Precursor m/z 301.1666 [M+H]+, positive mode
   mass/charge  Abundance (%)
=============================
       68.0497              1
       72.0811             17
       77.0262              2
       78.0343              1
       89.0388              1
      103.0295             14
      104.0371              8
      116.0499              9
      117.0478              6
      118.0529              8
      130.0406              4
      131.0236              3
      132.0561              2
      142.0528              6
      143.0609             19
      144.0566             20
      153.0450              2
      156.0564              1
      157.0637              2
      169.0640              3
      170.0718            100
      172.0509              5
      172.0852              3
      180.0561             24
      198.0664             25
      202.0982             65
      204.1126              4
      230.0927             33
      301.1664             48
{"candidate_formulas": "C9H20N10S (0.0 ppm), C16H20N4O2 (+2.3 ppm), C13H24ClF3N2 (+4.4 ppm), C11H18F2N8 (-9.7 ppm); 25 CHNOPSFCl formulas within 10 ppm", "formula": "C16H20N4O2", "neutral_losses": "C4H9N (pyrrolidine) to 230.0927", "smiles": "COC1CC(C(=O)N2CCCC2)N(c2ccc(C#N)nc2)C1", "instrument": "Bruker timsTOF Pro 2", "collision_energy": "20/40/60 eV combined", "ccs": "174.1"}
